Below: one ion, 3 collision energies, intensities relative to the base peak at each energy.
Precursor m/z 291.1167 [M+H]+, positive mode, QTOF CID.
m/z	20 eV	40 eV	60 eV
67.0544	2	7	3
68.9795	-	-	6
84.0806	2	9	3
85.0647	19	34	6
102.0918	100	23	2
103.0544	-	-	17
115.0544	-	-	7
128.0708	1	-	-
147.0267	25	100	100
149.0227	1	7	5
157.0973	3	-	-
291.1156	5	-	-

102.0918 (C5H12NO+) rules the low-energy spectrum, and 147.0267 (C9H7S+) rules the high-energy one.
For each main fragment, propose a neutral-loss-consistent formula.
147.0267 C9H7S+, 102.0918 C5H12NO+, 85.0647 C5H9O+
Proposed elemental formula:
C15H18N2O2S
Please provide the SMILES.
O=C(NCc1csc2ccccc12)NCC1CCCO1
